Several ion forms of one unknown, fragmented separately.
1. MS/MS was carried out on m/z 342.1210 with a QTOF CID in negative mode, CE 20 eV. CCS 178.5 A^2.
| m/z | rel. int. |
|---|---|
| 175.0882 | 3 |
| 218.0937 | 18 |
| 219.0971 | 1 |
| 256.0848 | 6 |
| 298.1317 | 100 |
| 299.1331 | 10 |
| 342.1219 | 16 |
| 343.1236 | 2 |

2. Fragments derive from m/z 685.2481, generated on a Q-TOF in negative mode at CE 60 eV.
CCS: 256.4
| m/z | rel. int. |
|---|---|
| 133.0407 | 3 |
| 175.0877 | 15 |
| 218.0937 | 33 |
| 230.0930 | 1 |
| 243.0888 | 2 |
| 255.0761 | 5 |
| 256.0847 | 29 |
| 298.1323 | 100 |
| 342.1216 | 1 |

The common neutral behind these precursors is 343.1283 from 342.1210 as [M-H]-, 343.1277 from 685.2481 as [2M-H]-.
Q: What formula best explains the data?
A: C16H17N5O4
Q: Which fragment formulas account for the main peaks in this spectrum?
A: from the [2M-H]- precursor, 298.1323 C15H16N5O2-; 256.0847 C12H10N5O2-; 218.0937 C11H12N3O2-; 175.0877 C10H11N2O-; 133.0407 C7H5N2O-
Q: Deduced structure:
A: CC(C)n1c(=O)[nH]c2ccc(C(=O)Nc3ccn(CC(=O)O)n3)cc21
